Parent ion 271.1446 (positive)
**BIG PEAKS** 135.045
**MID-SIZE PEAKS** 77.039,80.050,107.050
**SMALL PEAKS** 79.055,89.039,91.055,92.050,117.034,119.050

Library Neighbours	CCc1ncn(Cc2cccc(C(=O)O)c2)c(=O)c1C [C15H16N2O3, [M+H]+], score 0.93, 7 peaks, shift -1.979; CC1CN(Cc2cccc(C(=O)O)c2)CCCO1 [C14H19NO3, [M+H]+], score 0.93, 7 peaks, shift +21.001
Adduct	[M+H]+
Candidate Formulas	C9H18N8S (-0.7 ppm), C7H20FN6O2P (+1.4 ppm), C16H18N2O2 (+1.8 ppm), C11H24FO4P (-8.5 ppm); 20 CHNOPSFCl formulas within 10 ppm
Formula	C16H18N2O2
Smiles	CCN(Cc1ccncc1)Cc1cccc(C(=O)O)c1
Instrument	Bruker timsTOF Pro 2
Collision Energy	40 eV
Ccs	161.8
